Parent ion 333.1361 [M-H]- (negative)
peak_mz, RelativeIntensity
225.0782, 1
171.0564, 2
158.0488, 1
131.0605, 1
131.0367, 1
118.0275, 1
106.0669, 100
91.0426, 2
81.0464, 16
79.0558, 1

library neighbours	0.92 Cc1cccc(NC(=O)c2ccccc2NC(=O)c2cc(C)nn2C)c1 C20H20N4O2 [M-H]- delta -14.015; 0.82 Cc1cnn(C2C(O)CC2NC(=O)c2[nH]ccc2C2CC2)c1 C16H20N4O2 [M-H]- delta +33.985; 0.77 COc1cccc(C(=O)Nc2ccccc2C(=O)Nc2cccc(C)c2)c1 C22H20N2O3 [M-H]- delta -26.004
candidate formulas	C19H18N4O2 (+1.2 ppm), C16H19FN4O3 (-2.2 ppm), C8H21ClF2N8O2 (-3.1 ppm), C10H21F3N4O5 (-9.1 ppm); 58 CHNOPSFCl formulas within 10 ppm
formula	C19H18N4O2
precursor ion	C19H17N4O2-
smiles	Cc1cccc(NC(=O)c2ccccc2NC(=O)c2cncn2C)c1
instrument	Bruker timsTOF Pro 2
collision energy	60 eV
ccs	180.2
